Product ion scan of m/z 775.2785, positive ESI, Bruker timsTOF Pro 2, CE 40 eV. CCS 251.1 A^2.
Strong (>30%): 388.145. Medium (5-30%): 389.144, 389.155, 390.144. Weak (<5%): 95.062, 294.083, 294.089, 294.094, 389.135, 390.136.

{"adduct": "[2M+H]+", "formula": "C18H21N5O3S", "smiles": "CN(C)S(=O)(=O)c1ccc2c(c1)nc(CCC(=O)Nc1cccnc1)n2C"}
